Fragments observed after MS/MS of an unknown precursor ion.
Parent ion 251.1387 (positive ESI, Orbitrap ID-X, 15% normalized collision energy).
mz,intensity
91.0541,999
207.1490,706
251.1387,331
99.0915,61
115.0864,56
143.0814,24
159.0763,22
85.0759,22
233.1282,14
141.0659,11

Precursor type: [M+H]+. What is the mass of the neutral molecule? 250.1317. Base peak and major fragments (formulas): 207.1490 C12H19N2O+; 115.0864 C5H11N2O+; 99.0915 C5H11N2+; 91.0541 C7H7+. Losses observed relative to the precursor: CO2 (carbon dioxide) to 207.1490. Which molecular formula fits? C13H18N2O3. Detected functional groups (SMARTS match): alcohol, secondary amine, carbamate, benzene ring, piperazine. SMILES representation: c1ccccc1COC(=O)N1CCNCC1CO.
